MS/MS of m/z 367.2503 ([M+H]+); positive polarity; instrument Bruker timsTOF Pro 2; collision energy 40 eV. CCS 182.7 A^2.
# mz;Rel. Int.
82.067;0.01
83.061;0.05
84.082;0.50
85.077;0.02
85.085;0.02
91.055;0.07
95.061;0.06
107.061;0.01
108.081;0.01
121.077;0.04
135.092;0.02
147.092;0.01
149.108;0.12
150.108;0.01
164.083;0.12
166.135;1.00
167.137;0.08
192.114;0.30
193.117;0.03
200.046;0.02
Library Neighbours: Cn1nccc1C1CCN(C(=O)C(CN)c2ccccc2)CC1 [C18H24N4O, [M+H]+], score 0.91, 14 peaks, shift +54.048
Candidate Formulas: C22H30N4O (+2.9 ppm), C14H34N6O3S (+4.7 ppm), C19H36F2O2S (+7.1 ppm); 26 CHNOPSFCl formulas within 10 ppm
Formula: C22H30N4O
Smiles: C1(Cc2ccccc2)CCC(NC(=O)N2CCC(c3ccnn3C)CC2)C1
